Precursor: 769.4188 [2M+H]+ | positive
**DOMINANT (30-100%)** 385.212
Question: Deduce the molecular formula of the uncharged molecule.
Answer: C22H28N2O4
Question: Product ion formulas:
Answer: 385.212 C22H29N2O4+
Question: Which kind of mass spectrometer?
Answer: Bruker timsTOF Pro 2
Question: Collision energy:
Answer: 20 eV
Question: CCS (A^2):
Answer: 285.7
